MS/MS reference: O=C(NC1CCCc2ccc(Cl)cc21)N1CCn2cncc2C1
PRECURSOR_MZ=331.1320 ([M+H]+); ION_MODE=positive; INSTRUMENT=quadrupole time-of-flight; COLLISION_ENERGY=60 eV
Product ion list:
81.0459:100[C4H5N2+] 95.0613:8[C5H7N2+] 97.0772:5[C5H9N2+] 115.0550:11[C9H7+] 122.0721:9[C6H8N3+] 124.0880:48[C6H10N3+] 125.0161:21[C7H6Cl+] 127.0547:2[C10H7+] 128.0628:8[C10H8+] 129.0707:31[C10H9+] 130.0785:48[C10H10+] 165.0476:16[C10H10Cl+]
